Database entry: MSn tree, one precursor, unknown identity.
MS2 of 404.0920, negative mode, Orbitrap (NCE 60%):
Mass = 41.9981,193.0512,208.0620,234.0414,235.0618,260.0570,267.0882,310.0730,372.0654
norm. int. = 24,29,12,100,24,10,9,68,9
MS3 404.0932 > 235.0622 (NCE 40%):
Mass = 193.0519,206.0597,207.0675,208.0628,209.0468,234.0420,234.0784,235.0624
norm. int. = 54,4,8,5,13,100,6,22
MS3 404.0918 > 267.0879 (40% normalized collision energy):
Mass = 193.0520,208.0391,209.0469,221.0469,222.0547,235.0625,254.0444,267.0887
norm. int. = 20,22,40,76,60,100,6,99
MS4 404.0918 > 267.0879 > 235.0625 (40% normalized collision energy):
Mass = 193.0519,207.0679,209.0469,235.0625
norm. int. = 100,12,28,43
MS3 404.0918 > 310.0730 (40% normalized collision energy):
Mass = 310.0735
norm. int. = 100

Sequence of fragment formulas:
C21H15ClN5O2- -(C8H8ClNO)-> C13H7N4O-
C21H15ClN5O2- -(C7H4ClN)-> C14H11N4O2- -(CH4O)-> C13H7N4O-
C21H15ClN5O2- -(C3H7ClO)-> C18H8N5O-
1. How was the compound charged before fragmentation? [M-H]-
2. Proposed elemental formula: C21H16ClN5O2
3. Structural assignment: COCCn1c(NC(=O)c2ccccc2Cl)c(C#N)c2nc3ccccc3nc21
